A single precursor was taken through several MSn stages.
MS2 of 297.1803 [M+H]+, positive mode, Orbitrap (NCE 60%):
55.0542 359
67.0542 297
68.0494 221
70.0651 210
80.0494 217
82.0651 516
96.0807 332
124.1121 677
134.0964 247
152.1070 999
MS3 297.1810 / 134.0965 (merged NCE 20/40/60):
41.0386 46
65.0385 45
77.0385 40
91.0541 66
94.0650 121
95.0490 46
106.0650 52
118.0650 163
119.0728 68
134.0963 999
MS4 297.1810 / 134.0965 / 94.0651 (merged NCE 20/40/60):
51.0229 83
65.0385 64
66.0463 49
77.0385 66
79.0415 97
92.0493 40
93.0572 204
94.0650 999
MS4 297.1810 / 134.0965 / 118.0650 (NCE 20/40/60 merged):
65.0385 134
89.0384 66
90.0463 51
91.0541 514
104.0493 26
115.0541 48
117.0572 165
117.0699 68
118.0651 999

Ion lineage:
C15H25N2O4+, minus C6H13NO4 gives C9H12N+, minus C3H4 gives C6H8N+
C15H25N2O4+, minus C6H13NO4 gives C9H12N+, minus CH4 gives C8H8N+
Formula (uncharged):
C15H24N2O4
Please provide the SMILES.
C1CN(C2CC2)CCC1C(=O)N1CC(O)CC1C(=O)OC
